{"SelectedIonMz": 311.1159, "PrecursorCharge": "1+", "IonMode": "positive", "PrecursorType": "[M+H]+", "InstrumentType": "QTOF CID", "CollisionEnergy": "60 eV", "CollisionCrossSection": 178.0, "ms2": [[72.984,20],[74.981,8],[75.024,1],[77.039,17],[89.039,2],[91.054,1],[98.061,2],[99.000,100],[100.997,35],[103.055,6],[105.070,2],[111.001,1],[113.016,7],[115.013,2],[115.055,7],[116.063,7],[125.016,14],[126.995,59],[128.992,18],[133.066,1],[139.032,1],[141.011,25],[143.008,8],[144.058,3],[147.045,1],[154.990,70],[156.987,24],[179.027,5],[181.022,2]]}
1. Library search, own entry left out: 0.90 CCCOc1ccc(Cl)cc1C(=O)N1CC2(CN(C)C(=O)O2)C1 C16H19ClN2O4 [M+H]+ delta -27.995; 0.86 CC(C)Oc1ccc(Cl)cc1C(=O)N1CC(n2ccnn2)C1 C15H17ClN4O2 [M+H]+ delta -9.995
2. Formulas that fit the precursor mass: C12H22O7S (0.0 ppm), C15H19ClN2O3 (+0.7 ppm), C11H20FN2O5P (-2.5 ppm); 44 CHNOPSFCl formulas within 10 ppm
3. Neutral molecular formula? C15H19ClN2O3
4. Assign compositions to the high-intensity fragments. 154.990 C7H4ClO2+; 141.011 C7H6ClO+; 126.995 C6H4ClO+; 125.016 C7H6Cl+; 115.055 C9H7+; 113.016 C6H6Cl+; 99.000 C5H4Cl+; 77.039 C6H5+
5. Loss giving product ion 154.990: C8H16N2O
6. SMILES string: c1c(Cl)ccc(OCCC)c1C(=O)NCC1CCC(=O)N1
